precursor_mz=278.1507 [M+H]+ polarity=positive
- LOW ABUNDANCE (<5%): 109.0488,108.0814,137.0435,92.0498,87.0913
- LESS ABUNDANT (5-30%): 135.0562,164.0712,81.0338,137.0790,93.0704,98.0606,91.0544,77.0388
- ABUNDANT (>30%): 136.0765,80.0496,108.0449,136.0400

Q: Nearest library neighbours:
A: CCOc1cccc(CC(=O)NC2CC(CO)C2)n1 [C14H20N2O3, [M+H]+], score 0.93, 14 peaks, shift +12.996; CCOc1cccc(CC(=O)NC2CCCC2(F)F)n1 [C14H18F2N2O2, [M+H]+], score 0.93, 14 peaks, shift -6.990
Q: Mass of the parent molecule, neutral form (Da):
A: 277.1426
Q: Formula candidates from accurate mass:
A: C14H19N3O3 (+2.8 ppm), C12H21F2N3S (+3.6 ppm), C13H24ClNO3 (-3.8 ppm); 12 CHNOPSFCl formulas within 10 ppm
Q: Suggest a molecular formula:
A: C14H19N3O3
Q: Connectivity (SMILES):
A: CCOc1cccc(CC(=O)NC2(C)CCNC2=O)n1
Q: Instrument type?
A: Bruker timsTOF Pro 2
Q: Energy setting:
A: 40 eV
Q: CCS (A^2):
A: 163.7
